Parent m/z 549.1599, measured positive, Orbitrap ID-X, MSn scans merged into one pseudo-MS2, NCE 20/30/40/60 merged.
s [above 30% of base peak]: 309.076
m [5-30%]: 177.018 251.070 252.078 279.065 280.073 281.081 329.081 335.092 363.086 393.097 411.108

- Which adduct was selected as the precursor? [M+H]+
- Formulas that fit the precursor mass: C26H28O13 (-0.7 ppm), C18H26F2N10O4S2 (-4.0 ppm), C16H35ClFN2O13P (-4.2 ppm); 340 CHNOPSFCl formulas within 5 ppm
- Molecular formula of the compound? C26H28O13
- Annotated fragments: 411.108 C22H19O8+; 393.097 C22H17O7+; 335.092 C20H15O5+; 309.076 C18H13O5+; 281.081 C17H13O4+; 279.065 C17H11O4+; 252.078 C16H12O3+; 251.070 C16H11O3+
- rdbe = 13
- Structural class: Flavonoids / Flavonoid glycosides
- Name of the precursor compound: Chrysin 6-C-glucoside 8-C-arabinoside
- Suggested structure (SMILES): O=c1cc(-c2ccccc2)oc2c(C3OCC(O)C(O)C3O)c(O)c(C3OC(CO)C(O)C(O)C3O)c(O)c12
- From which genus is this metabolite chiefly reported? Scutellaria
